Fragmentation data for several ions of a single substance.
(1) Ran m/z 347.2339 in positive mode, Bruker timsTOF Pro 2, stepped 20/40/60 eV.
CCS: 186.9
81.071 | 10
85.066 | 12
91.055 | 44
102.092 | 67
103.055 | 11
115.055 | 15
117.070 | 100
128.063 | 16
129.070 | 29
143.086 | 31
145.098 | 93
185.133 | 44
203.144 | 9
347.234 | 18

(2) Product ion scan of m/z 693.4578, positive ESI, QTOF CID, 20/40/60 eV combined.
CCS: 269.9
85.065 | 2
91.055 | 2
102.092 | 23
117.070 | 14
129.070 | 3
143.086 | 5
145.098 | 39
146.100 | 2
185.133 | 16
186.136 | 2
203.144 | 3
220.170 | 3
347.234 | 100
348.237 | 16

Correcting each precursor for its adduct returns 346.2266 from 347.2339 as [M+H]+; 346.2253 from 693.4578 as [2M+H]+.
1. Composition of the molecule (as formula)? C20H30N2O3
2. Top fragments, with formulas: from the [2M+H]+ precursor, 347.234 C20H31N2O3+, 185.133 C14H17+, 145.098 C6H13N2O2+, 117.070 C9H9+, 102.092 C5H12NO+
3. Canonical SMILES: O=C(NC1CCOCC1)NC(c1ccccc1)C1(CO)CCCCC1
